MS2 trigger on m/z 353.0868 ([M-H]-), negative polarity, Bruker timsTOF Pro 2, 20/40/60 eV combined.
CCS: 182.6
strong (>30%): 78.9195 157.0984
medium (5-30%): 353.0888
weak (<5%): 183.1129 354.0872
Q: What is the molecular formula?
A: C16H23BrN2O2
Q: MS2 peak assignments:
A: 157.0984 C7H13N2O2-; 78.9195 Br-
Q: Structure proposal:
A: CC(Cc1ccc(Br)cc1)NC(=O)CNC(=O)C(C)(C)C
